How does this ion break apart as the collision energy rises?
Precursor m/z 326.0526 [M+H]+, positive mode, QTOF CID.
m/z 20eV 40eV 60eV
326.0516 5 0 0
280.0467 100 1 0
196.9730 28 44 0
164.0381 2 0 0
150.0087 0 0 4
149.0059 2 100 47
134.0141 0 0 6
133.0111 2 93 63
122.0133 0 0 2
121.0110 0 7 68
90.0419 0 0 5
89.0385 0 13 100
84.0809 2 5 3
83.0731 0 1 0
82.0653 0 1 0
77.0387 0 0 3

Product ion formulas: 280.0467 C13H14NO2S2+, 196.9730 C8H5O2S2+, 133.0111 C8H5S+. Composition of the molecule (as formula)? C14H15NO4S2. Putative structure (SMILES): C1CC(C(=O)O)N(S(=O)(=O)c2csc3ccccc23)C1C.
